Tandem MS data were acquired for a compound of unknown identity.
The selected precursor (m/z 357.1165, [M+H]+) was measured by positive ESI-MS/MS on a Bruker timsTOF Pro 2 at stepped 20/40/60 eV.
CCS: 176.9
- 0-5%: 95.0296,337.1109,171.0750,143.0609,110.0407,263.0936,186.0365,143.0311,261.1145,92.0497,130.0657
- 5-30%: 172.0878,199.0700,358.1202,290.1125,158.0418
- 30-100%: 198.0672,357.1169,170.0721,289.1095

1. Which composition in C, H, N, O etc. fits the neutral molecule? C18H14F2N4O2
2. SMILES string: O=C(Nc1cccc(OC(F)F)c1)c1ccc(Nc2ncccn2)cc1
3. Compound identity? N-[3-(difluoromethoxy)phenyl]-4-[(pyrimidin-2-yl)amino]benzamide
